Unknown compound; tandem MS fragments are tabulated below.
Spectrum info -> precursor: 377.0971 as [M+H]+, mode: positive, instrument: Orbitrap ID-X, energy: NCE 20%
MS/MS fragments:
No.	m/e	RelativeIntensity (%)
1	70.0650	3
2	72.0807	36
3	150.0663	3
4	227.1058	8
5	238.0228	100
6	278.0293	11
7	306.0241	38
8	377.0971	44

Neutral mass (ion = [M+H]+): 377.0971 - 1.0073 = 376.0898 Da.
Elemental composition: C17H21BrN4O, -0.1 ppm, RDBE 9.
The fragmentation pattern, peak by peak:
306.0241 C13H13BrN3O+, loss of pyrrolidine (C4H9N)
278.0293 C12H13BrN3+, loss of C5H9NO
238.0228 C11H13BrN+, loss of C6H9N3O
227.1058 C13H13N3O+, loss of C4H9BrN
72.0807 C4H10N+, loss of C13H12BrN3O
70.0650 C4H8N+, loss of C13H14BrN3O; pyrrolinium (proline/pyrrolidine immonium)
Identified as CCn1cc(NC(=O)C(c2ccc(Br)cc2)N2CCCC2)cn1 (molecular formula C17H21BrN4O).
